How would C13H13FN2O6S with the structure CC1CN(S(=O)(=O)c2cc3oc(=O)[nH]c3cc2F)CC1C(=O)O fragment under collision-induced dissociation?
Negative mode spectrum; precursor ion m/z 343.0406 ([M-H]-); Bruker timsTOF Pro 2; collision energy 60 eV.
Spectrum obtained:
m/z (Th)|abundance|ion
108.0017|4|
124.0220|4|
132.0098|51|
140.0151|3|
151.0077|100|
152.0152|83|C7H3FNO2-
167.0031|2|
199.0484|2|
Collision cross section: 170.6
